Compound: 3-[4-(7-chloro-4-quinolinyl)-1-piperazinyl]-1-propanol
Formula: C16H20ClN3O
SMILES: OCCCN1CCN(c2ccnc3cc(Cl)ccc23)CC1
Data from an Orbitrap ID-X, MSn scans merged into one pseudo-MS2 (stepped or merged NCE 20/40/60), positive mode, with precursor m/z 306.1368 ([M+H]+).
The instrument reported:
mz = np.array([70.065, 84.081, 115.054, 128.049, 129.045, 129.057, 142.065, 143.073, 155.060, 156.068, 163.018, 164.026, 168.068, 169.076, 170.084, 177.034, 178.042, 191.037, 205.053, 306.137])
h = np.array([3, 4, 12, 8, 3, 7, 6, 3, 2, 7, 4, 36, 3, 5, 2, 25, 9, 15, 36, 100])
annotation = ["C4H8N+", "C5H10N+", "", "C9H6N+", "", "C9H7N+", "", "", "C10H7N2+", "C10H8N2+", "", "C9H7ClN+", "C11H8N2+", "C11H9N2+", "C11H10N2+", "", "", "C10H8ClN2+", "C11H10ClN2+", "C16H21ClN3O+"]
